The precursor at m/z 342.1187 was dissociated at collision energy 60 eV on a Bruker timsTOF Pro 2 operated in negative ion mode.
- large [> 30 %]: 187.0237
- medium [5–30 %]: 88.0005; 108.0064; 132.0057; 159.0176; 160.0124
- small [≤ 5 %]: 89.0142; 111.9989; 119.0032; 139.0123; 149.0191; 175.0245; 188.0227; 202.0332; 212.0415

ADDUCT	[M+HCOO]-
FORMULA	C13H14F3N5
SMILES	FC(F)(F)c1nnc2ccc(NCC3CC=CCC3)nn12
